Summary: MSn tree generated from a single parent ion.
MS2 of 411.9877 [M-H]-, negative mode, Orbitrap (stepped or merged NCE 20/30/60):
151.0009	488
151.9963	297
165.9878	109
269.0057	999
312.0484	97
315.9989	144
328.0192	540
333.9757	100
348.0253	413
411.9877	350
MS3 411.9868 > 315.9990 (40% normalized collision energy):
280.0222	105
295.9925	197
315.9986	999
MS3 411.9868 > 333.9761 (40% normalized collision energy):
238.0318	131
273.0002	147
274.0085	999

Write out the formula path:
C17H12ClFNO4S2- -(C2H3FO2)-> C15H9ClNO2S2-
Q: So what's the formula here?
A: C17H13ClFNO4S2
Q: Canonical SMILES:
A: O=S(=O)(Nc1ccc(C)c(Cl)c1)c1c(C(=O)OC)sc2cccc(F)c12
